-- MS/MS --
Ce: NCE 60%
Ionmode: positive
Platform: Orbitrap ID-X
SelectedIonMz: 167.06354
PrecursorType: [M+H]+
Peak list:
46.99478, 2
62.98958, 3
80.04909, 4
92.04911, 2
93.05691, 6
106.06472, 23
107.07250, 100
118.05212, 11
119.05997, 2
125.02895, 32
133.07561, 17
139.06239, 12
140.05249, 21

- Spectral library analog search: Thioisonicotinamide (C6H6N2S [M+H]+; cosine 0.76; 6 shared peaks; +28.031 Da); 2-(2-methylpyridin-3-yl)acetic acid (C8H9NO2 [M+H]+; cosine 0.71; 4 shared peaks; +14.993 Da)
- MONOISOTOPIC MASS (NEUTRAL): 166.0565
- Molecular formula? C8H10N2S
- Key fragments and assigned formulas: 133.07561 C8H9N2+, 107.07250 C7H9N+, 106.06472 C7H8N+
- Identify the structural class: Organoheterocyclic compounds > Pyridines and derivatives
- Structural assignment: CCc1cc(C(=N)S)ccn1
- State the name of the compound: ethionamide
